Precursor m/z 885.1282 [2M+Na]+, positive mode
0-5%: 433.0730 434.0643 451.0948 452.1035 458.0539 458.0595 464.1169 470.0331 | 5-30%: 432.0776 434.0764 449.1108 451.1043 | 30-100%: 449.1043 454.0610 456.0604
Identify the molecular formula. C20H18ClN3O4S. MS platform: Bruker timsTOF Pro 2. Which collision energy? 20 eV. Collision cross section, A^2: 289.0.
